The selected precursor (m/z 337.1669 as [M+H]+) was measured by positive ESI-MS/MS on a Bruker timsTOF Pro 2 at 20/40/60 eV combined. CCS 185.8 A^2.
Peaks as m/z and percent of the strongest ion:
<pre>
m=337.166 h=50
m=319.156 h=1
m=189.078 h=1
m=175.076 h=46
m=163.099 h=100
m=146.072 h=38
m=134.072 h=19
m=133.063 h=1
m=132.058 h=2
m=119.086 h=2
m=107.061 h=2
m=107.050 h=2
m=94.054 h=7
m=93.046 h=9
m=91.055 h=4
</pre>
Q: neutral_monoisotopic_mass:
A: 336.1586
Q: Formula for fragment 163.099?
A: C8H11N4+
Q: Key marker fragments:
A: 107.050 = hydroxybenzyl; 91.055 = benzyl/tropylium
Q: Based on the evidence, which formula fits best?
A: C19H20N4O2
Q: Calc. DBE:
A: 12
Q: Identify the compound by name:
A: 3-hydroxy-N-(2-{[1,2,4]triazolo[4,3-a]pyridin-3-yl}ethyl)-5,6,7,8-tetrahydronaphthalene-2-carboxamide
Q: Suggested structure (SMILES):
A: O=C(NCCc1nnc2ccccn12)c1cc2c(cc1O)CCCC2
